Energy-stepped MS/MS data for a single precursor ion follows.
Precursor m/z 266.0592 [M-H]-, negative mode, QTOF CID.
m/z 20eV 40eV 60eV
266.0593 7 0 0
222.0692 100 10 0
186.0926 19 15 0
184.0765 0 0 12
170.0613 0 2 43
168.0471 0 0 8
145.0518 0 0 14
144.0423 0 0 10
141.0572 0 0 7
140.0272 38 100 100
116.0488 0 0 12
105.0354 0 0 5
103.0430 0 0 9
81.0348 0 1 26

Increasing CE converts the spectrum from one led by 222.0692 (C12H13ClNO-) to one led by 140.0272 (C7H7ClN-).
{"fragments": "222.0692 C12H13ClNO-; 186.0926 C12H12NO-; 184.0765 C12H10NO-; 170.0613 C11H8NO-; 140.0272 C7H7ClN-; 81.0348 C5H5O-", "formula": "C13H14ClNO3", "smiles": "Cc1ccc(NC(=O)C2(C(=O)O)CC2C)cc1Cl"}
